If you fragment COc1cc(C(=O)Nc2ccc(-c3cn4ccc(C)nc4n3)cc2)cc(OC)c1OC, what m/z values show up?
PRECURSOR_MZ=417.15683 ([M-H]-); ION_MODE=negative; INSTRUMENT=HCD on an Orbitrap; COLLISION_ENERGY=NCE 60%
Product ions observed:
Abundant (30-100%) at m/z 120.00850; 135.03220; 137.02380; 249.07732 [C14H9N4O-]; 343.08325; 372.08582; 387.10965 [C21H15N4O4-].
Less abundant (5-30%) at m/z 49.00782; 81.03412; 109.02880; 369.10001 [C21H13N4O3-].
